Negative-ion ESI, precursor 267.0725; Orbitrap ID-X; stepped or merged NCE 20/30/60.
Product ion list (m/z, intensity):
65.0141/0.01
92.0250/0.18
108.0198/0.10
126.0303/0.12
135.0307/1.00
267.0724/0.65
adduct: [M-H]-
precursor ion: C10H11N4O5-
formula: C10H12N4O5
rdbe: 7
groups: alcohol; imidazole; pyrimidine
smiles: O=c1nc[nH]c2c1ncn2C1OC(CO)C(O)C1O
name: inosine
